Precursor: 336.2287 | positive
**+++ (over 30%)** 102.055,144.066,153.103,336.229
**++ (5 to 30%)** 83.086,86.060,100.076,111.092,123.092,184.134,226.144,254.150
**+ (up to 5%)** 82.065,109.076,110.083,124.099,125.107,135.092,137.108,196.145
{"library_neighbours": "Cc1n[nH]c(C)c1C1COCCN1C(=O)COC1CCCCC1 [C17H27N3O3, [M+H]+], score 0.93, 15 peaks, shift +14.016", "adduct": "[M+H]+", "neutral_mass": "335.2209", "formula": "C18H29N3O3", "fragments": "153.103 C8H13N2O+, 144.066 C6H10NO3+, 102.055 C4H8NO2+", "diagnostic_ions": "100.076 = methylene-morpholinium", "rdbe": "6", "smiles": "Cc1nn(C)c(C)c1C1COCCN1C(=O)COC1CCCCC1", "instrument": "Bruker timsTOF Pro 2", "collision_energy": "stepped 20/40/60 eV", "ccs": "184.9"}
